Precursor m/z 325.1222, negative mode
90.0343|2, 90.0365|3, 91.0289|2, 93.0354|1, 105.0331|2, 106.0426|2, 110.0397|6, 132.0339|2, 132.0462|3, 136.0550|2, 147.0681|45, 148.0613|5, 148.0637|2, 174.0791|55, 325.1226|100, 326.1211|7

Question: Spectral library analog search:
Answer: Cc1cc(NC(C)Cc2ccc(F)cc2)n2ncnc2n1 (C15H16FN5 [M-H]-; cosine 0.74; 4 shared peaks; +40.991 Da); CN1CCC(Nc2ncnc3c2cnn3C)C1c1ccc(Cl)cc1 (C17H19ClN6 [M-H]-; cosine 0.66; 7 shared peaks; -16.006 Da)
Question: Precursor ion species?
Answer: [M-H]-
Question: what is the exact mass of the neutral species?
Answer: 326.1291
Question: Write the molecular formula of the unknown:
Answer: C16H15FN6O
Question: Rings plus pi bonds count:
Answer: 12
Question: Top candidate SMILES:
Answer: Cn1ncc2c(NC3CCN(c4ccccc4F)C3=O)ncnc21
Question: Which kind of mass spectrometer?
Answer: Bruker timsTOF Pro 2
Question: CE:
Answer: stepped 20/40/60 eV
Question: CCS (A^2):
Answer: 179.7
